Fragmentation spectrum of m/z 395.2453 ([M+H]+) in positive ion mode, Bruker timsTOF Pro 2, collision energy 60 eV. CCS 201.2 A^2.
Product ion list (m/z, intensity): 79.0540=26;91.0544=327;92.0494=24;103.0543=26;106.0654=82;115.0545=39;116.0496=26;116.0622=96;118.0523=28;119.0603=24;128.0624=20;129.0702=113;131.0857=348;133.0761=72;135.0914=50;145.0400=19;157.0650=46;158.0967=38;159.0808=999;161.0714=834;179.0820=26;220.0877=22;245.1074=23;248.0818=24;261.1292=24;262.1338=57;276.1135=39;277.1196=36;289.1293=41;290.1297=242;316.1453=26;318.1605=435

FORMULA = C23H30N4O2
SMILES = CC(C)NC(=O)c1cnn2c1CC(CNC(=O)c1ccc3c(c1)CCCC3)CC2
